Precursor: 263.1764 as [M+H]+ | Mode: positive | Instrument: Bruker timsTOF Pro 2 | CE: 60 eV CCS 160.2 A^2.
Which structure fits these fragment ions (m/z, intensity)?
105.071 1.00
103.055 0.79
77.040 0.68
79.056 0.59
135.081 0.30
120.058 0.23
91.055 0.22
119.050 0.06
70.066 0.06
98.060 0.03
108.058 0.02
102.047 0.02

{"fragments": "135.081 C9H11O+; 120.058 C8H8O+; 119.050 C8H7O+; 105.071 C8H9+; 103.055 C8H7+; 91.055 C7H7+; 79.056 C6H7+; 77.040 C6H5+", "formula": "C15H22N2O2", "rdbe": "6", "smiles": "COc1ccccc1CCN(C)C(=O)C1CCNC1"}
